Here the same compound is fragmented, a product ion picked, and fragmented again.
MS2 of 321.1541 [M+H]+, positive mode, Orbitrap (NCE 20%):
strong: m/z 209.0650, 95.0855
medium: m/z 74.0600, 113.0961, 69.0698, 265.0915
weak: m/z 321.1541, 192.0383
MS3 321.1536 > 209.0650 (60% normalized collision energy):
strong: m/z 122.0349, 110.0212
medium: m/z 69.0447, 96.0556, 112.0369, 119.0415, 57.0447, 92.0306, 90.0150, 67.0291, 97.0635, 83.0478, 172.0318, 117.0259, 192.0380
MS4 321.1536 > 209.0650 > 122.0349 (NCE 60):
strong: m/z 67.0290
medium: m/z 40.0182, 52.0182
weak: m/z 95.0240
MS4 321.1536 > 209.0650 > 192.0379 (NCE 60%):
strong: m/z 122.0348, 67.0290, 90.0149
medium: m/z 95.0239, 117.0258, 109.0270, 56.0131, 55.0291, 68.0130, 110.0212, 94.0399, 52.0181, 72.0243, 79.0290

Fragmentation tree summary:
C13H20F3N4O2+ -(C7H12O)-> C6H8F3N4O+ -(CH4F3N)-> C5H4N3O+
C13H20F3N4O2+ -(C7H12O)-> C6H8F3N4O+ -(H3N)-> C6H5F3N3O+
Suggest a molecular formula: C13H19F3N4O2. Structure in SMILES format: N(C(=O)Nc1cnn(CC(F)(F)F)c1)C1CCOC(C)(C)C1.
